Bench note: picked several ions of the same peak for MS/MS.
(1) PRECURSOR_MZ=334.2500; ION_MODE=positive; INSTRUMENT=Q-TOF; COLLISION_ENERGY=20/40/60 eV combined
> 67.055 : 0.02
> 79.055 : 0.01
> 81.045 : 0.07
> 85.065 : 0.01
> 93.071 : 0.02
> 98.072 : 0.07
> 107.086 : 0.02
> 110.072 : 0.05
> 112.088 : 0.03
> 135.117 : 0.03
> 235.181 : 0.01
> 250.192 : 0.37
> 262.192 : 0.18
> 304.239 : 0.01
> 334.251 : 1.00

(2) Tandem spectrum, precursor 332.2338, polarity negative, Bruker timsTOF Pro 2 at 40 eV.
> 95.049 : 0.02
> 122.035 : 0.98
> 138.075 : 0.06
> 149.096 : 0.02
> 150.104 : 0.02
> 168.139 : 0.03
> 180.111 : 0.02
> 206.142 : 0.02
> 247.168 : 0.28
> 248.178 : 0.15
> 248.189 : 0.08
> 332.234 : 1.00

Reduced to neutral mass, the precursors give 333.2427 from 334.2500 as [M+H]+; 333.2411 from 332.2338 as [M-H]-.
1. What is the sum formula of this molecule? C19H31N3O2
2. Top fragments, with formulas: from the [M+H]+ precursor, 262.192 C15H24N3O+, 250.192 C14H24N3O+, 110.072 C5H8N3+, 98.072 C4H8N3+, 81.045 C4H5N2+
3. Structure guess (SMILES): N(C(=O)CCCC1CCCCC1)c1cn(C2CCOCC2)nc1C
